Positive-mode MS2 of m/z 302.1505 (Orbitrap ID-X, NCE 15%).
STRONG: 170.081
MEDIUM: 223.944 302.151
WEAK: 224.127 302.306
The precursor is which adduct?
[M+H]+
How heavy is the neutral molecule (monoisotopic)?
301.1426
Candidate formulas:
C16H19N3O3 (+1.9 ppm), C13H23ClF3NO (+4.0 ppm), C12H23F3NO2P (+4.6 ppm); 15 CHNOPSFCl formulas within 5 ppm
Formula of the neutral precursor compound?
C16H19N3O3
Structural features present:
amide; benzene ring; morpholine
Inferred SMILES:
Cc1ccccc1-c1noc(CCC(=O)N2CCOCC2)n1
